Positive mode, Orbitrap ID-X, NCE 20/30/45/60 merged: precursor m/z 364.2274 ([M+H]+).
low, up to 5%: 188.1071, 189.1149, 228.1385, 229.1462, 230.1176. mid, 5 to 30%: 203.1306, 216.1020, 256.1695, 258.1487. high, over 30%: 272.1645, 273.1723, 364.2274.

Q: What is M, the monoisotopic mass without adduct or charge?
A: 363.2198
Q: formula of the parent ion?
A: C24H30NO2+
Q: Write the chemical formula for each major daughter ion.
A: 273.1723 C17H23NO2+; 272.1645 C17H22NO2+; 258.1487 C16H20NO2+; 256.1695 C17H22NO+; 228.1385 C15H18NO+; 216.1020 C13H14NO2+; 203.1306 C13H17NO+; 188.1071 C12H14NO+
Q: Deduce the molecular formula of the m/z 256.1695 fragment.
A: C17H22NO+
Q: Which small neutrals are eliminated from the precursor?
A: C7H8 (toluene) to 272.1645
Q: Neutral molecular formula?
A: C24H29NO2
Q: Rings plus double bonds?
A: 11
Q: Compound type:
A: Quinolines and derivatives / Benzoquinolines
Q: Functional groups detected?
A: ketone, benzene ring
Q: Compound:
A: 9-Benzyl-3,3,6,6-tetramethyl-3,4,6,7,9,10-hexahydro-1,8(2H,5H)-acridinedione
Q: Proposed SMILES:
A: C12=C(C(=O)CC(C)(C)C1)C(Cc1ccccc1)C1=C(CC(C)(C)CC1=O)N2
